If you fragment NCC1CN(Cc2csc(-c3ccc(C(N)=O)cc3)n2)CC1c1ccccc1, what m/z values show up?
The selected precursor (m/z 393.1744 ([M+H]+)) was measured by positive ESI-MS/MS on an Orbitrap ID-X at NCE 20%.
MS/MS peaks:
big peaks (>30%):
393.1742 [C22H25N4OS+]
mid-size peaks (5-30%):
217.0432 [C11H9N2OS+]
small peaks (<5%):
158.0962 [C11H12N+], 376.1480 [C22H22N3OS+]
